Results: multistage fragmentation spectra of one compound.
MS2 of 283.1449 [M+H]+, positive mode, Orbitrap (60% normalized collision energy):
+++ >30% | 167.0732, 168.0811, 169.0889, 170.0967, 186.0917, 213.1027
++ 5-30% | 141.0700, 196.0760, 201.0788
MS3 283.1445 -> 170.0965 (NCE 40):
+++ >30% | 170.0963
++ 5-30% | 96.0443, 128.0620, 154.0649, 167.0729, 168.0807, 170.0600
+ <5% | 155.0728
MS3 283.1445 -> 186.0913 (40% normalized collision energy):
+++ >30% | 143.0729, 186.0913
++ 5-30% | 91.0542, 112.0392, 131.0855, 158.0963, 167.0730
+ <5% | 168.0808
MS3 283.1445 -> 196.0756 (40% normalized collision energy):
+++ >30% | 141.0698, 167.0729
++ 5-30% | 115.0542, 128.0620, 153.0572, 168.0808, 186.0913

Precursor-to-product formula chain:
C17H19N2O2+ -(C5H7NO2)-> C12H12N+
C17H19N2O2+ -(C4H9NO)-> C13H10NO+
Empirical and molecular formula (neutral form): C17H18N2O2. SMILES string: C1(NC(=O)c2cncc(-c3cccc(C)c3)c2)CCOC1.
